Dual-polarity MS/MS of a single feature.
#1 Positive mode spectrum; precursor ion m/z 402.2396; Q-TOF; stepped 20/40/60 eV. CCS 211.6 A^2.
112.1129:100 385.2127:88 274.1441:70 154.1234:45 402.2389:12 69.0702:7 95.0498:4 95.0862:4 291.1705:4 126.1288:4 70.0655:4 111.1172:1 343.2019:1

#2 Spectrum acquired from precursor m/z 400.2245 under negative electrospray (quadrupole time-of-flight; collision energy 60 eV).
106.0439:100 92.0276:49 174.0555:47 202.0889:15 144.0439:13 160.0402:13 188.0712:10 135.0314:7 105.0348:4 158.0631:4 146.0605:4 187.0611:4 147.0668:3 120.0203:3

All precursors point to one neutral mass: 401.2323 from 402.2396 as [M+H]+; 401.2318 from 400.2245 as [M-H]-.
Q: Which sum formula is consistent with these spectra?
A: C22H31N3O4
Q: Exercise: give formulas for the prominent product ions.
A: from the [M-H]- precursor, 202.0889 C12H12NO2-, 188.0712 C11H10NO2-, 174.0555 C10H8NO2-, 160.0402 C9H6NO2-, 105.0348 C7H5O-
Q: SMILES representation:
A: C1CCC1(CC(N)=O)NC(=O)c1ccc(OCC(=O)N2C(C)CCCC2C)cc1
